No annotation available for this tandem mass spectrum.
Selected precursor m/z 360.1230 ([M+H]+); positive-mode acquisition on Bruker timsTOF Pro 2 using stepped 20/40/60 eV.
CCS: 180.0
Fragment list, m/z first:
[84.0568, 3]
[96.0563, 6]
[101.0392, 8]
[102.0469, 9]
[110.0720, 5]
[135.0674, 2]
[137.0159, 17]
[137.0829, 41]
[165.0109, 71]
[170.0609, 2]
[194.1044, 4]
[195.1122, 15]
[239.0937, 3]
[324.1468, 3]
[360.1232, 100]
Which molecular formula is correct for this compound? C17H18ClN5O2. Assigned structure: CNC(=O)C1Cn2c(C)nnc2CN1Cc1c(Cl)oc2ccccc12.
